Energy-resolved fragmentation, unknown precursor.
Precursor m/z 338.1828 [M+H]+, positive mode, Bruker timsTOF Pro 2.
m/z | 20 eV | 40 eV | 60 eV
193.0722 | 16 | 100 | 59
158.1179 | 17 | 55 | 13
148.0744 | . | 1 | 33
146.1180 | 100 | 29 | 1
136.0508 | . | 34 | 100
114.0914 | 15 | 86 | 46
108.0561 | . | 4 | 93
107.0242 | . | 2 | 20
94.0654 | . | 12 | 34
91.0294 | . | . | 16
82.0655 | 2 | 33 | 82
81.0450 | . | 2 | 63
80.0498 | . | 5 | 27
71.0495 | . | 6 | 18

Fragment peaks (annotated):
193.0722 C8H9N4O2+; 158.1179 C8H16NO2+; 146.1180 C7H16NO2+; 114.0914 C6H12NO+; 94.0654 C6H8N+; 82.0655 C5H8N+; 80.0498 C5H6N+; 71.0495 C4H7O+
Give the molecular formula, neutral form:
C15H23N5O4
Putative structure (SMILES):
COCC1CC(OC)CN1Cc1nc2c(=O)n(C)c(=O)n(C)c2[nH]1
